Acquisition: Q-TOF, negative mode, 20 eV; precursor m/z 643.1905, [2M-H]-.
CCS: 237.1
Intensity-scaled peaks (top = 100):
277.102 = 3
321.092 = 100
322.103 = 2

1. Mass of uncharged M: 322.0987
2. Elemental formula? C15H18N2O4S
